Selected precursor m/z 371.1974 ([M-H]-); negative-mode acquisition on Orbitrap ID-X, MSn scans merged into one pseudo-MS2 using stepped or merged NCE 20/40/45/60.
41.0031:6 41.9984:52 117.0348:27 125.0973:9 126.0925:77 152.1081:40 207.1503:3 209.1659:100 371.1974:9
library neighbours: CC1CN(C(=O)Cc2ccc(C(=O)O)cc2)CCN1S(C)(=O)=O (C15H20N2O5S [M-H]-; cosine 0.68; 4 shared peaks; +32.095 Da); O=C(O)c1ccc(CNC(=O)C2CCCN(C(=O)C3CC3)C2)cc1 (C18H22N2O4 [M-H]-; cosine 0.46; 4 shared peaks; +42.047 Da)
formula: C21H28N2O4
fragments: 209.1659 C12H21N2O-; 152.1081 C9H14NO-; 126.0925 C7H12NO-; 117.0348 C8H5O-; 41.9984 CNO-
diagnostic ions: 41.9984 = cyanate
rdbe: 9
smiles: N1(C(=O)Cc2ccc(C(=O)O)cc2)CCC(NC(=O)C2CCCCC2)CC1
